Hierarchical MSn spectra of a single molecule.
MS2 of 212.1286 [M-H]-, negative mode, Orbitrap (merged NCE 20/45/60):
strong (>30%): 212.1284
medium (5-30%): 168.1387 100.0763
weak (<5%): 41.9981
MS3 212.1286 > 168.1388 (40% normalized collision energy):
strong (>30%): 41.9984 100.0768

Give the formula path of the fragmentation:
C11H18NO3- -(CO2)-> C10H18NO-
- State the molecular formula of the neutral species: C11H19NO3
- Top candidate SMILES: CC(C)(C)C(=O)N1CCC(C(=O)O)CC1
